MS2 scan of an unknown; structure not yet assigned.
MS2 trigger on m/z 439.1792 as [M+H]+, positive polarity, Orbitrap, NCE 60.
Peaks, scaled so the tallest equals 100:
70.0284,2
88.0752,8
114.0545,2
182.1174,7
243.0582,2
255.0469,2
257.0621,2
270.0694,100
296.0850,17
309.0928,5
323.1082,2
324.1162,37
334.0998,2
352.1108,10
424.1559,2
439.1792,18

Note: [M+H]+ assumed; M = 439.1792 - 1.0073 = 438.1719 Da.
Of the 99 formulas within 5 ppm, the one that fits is C23H26N4O3S (-1.5 ppm, RDBE 13).
What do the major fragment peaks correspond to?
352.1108 C19H18N3O2S+, loss of morpholine (C4H9NO)
324.1162 C18H18N3OS+, loss of C5H9NO2
296.0850 C16H14N3OS+, loss of C7H13NO2
270.0694 C14H12N3OS+, loss of C9H15NO2
88.0752 C4H10NO+, loss of C19H17N3O2S
Answer: 4-{1-[5-(4-METHOXYPHENYL)-[1,3]THIAZOLO[5,4-B]PYRIDIN-2-YL]PIPERIDINE-4-CARBONYL}MORPHOLINE; C23H26N4O3S; COc1ccc(-c2ccc3nc(N4CCC(C(=O)N5CCOCC5)CC4)sc3n2)cc1
